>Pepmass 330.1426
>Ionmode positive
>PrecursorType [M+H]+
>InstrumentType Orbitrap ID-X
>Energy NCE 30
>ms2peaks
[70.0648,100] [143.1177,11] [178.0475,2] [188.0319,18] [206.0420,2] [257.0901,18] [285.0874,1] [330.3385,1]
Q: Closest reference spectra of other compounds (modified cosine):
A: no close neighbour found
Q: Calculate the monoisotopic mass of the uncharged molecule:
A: 329.1351
Q: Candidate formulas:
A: C15H18F3N3O2 (+0.6 ppm), C13H15N9O2 (+1.4 ppm), C14H29Cl2NOS (+1.9 ppm), C20H21ClFN (+2.0 ppm); 27 CHNOPSFCl formulas within 5 ppm
Q: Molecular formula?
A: C15H18F3N3O2
Q: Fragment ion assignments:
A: 257.0901 C12H12F3N2O+, 188.0319 C8H5F3NO+, 143.1177 C7H15N2O+, 70.0648 C4H8N+
Q: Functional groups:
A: amide; pyridine; pyrrolidine; trifluoromethyl
Q: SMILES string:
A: CN(C)C(=O)C1CCCN1C(=O)Cc1cccc(C(F)(F)F)n1
